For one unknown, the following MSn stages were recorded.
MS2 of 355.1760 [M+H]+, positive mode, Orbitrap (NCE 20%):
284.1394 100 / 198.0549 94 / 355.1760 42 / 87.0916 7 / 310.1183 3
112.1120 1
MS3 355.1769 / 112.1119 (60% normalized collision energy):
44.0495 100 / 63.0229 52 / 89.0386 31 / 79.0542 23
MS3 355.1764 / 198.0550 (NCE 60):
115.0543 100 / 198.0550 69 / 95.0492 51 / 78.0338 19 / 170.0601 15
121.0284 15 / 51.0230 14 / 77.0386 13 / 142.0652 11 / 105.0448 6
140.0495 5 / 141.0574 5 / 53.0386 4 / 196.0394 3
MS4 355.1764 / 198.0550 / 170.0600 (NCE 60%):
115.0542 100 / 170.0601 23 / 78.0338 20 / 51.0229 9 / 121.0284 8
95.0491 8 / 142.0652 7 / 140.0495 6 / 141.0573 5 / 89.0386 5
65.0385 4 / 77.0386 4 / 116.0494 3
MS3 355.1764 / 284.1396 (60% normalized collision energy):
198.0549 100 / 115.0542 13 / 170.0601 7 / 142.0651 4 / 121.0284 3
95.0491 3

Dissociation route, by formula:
C19H23N4O3+, minus C7H15N3O gives C12H8NO2+, minus CO gives C11H8NO+
C19H23N4O3+, minus C3H5NO gives C16H18N3O2+
formula	C19H22N4O3
smiles	CCNC(=O)N1CCN(C(=O)c2cnccc2Oc2ccccc2)CC1
